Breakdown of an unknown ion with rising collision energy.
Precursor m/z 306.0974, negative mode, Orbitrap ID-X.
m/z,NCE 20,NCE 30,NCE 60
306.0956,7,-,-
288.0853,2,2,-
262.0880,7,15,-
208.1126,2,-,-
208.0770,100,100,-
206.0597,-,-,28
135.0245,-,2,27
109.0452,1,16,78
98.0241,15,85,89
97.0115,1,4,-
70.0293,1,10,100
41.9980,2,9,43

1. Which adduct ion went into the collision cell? [M-H]-
2. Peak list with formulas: 109.0452 C7H6F-, 98.0241 C4H4NO2-, 70.0293 C3H4NO-, 41.9980 CNO-
3. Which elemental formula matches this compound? C16H18FNO2S
4. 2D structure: CC(O)(CNC(=O)Cc1ccc(F)cc1)Cc1ccsc1
